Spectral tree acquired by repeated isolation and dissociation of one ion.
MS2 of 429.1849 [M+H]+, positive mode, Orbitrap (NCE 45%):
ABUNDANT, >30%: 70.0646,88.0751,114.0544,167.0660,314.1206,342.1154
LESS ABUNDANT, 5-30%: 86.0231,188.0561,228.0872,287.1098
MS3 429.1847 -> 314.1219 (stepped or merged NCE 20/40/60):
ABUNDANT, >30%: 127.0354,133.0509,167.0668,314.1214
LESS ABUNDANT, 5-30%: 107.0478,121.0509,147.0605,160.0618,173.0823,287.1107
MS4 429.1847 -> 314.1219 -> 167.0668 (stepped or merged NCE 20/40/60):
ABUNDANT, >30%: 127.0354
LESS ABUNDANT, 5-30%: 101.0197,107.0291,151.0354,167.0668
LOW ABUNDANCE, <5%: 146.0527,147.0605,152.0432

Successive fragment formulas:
C21H23F2N6O2+ -(C5H9NO2)-> C16H14F2N5+ -(C6H5N5)-> C10H9F2+
Formula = C21H22F2N6O2
Class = Pyrrolidines / Phenylpyrrolidines
Name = Larotrectinib
Smiles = O=C(Nc1cnn2ccc(N3CCCC3c3cc(F)ccc3F)nc12)N1CCC(O)C1
